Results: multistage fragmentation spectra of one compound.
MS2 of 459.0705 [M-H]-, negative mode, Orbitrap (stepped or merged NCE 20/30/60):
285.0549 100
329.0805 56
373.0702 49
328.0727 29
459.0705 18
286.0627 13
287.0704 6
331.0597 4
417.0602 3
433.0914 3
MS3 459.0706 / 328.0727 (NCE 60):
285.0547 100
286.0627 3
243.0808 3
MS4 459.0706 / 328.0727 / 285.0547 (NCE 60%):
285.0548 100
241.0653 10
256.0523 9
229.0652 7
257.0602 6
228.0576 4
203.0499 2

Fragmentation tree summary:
C25H15O9-, minus C4H3O5 gives C21H12O4-, minus C2H3O gives C19H9O3-
Formula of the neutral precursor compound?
C25H16O9
Write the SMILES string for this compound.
CC(=O)Oc1ccc2c(c1)Oc1cc(OC(C)=O)ccc1C21OC(=O)c2ccc(C(=O)O)cc21
So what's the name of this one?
6-Carboxyfluorescein diacetate
